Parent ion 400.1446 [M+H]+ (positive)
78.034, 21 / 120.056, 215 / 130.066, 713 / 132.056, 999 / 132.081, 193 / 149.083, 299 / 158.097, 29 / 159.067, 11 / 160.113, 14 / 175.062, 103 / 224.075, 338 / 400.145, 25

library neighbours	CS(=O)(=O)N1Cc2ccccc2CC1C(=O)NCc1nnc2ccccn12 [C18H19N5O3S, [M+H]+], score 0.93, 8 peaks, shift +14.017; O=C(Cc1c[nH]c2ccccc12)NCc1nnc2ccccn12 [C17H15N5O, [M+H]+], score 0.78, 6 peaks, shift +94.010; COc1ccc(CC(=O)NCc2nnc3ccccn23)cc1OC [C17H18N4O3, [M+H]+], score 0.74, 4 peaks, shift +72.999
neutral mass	399.1365
candidate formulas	C19H21N5O3S (+2.0 ppm), C11H25F3N3O7P (-2.2 ppm), C13H22N9O2PS (+4.6 ppm), C12H15F6N9 (+4.7 ppm), C12H23F5N3O4P (+6.7 ppm); 132 CHNOPSFCl formulas within 10 ppm
formula	C19H21N5O3S
smiles	CCS(=O)(=O)N1Cc2ccccc2CC1C(=O)NCc1nnc2ccccn12
instrument	Bruker timsTOF Pro 2
collision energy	40 eV
ccs	186.9
